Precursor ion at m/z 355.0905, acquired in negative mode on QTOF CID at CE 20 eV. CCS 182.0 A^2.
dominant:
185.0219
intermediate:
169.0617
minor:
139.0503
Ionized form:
[M-H]-
Formulas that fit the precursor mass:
C16H15F3N2O4 (-1.7 ppm), C8H17ClF4N6O3 (-2.5 ppm), C13H24O7S2 (+4.0 ppm), C14H20F3O5P (-6.4 ppm); 114 CHNOPSFCl formulas within 10 ppm
Formula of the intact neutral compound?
C16H15F3N2O4
Fragment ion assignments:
185.0219 C9H4F3O-; 169.0617 C7H9N2O3-; 139.0503 C6H7N2O2-
In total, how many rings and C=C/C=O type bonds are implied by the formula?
9
Assigned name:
(1,3-dimethyl-2,6-dioxo-1,2,3,6-tetrahydropyrimidin-4-yl)methyl 2-[3-(trifluoromethyl)phenyl]acetate
SMILES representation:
Cn1c(COC(=O)Cc2cccc(C(F)(F)F)c2)cc(=O)n(C)c1=O
